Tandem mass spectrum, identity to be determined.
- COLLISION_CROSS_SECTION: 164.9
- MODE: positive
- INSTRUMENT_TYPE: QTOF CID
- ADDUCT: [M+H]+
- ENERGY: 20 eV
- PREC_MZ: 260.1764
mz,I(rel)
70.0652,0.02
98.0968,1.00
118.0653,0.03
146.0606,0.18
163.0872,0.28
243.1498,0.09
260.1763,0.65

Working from [M+H]+: M = 260.1764 - 1.0073 = 259.1691 Da.
Candidate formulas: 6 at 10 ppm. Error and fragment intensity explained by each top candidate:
C12H22FN3O2 -1.9 ppm, 70%
C15H21N3O +2.6 ppm, 100%
C8H18FN9 +8.5 ppm, 64%
Result: C15H21N3O explains the most MS/MS signal at +2.6 ppm, RDBE 7.
Assigned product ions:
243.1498 C15H19N2O+, loss of ammonia (H3N)
163.0872 C9H11N2O+, loss of C6H11N
146.0606 C9H8NO+, loss of C6H14N2
98.0968 C6H12N+, loss of C9H10N2O
Fragmentation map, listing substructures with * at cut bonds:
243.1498 *CCCC(NC(=O)c1cccnc1C1CC1)C(*)C
163.0872 *NC(=O)c1cccnc1C1CC1
146.0606 *C(=O)c1cccnc1C1CC1
98.0968 *C1CCCNC1C
The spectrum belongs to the C15H21N3O compound CC1NCCCC1NC(=O)c1cccnc1C1CC1.
